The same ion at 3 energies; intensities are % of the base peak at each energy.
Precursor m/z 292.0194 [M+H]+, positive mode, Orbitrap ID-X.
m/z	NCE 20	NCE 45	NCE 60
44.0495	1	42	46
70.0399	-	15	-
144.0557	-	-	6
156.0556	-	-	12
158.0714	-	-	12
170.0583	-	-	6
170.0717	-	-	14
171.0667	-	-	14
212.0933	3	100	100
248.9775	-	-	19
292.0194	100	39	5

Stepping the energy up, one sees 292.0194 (C11H11BrN5+) lose its lead to 212.0933 (C11H10N5+).
Formula	C11H10BrN5
Class	Organoheterocyclic compounds > Diazanaphthalenes > Benzodiazines
Name	brimonidine
Smiles	Brc1c(NC2=NCCN2)ccc2nccnc12
